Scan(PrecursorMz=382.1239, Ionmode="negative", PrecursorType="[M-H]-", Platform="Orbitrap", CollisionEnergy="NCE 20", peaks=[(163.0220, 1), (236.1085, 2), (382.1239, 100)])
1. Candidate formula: C17H22FN3O4S
2. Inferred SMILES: CCOc1ccc(S(=O)(=O)Nc2cnn(CC3CCOCC3)c2)cc1F
